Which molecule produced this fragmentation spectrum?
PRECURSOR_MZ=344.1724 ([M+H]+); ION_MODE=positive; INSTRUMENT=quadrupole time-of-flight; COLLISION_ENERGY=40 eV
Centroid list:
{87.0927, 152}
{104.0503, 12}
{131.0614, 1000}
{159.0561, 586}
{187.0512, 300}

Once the [M+H]+ adduct is accounted for, M = 344.1724 - 1.0073 = 343.1651 Da.
With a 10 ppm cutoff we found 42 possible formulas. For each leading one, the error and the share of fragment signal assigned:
C14H22FN5O4 -1.3 ppm, 100%
C17H21N5O3 +2.0 ppm, 100%
C15H26N3O4P -2.8 ppm, 100%
Coverage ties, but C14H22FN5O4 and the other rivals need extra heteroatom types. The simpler C17H21N5O3 is right (+2.0 ppm; RDBE 10).
Assign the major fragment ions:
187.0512 C10H7N2O2+, loss of C7H15N3O
159.0561 C9H7N2O+, loss of C8H15N3O2
131.0614 C8H7N2+, loss of C9H15N3O3
87.0927 C4H11N2+, loss of C13H11N3O3
Bond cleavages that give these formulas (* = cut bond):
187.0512 *C(=O)Cn1c(=O)cnc2ccccc21
159.0561 *Cn1c(=O)cnc2ccccc21
87.0927 *N1CCN(*)CC1
Structure: CCNC(=O)N1CCN(C(=O)Cn2c(=O)cnc3ccccc32)CC1 (C17H21N5O3).
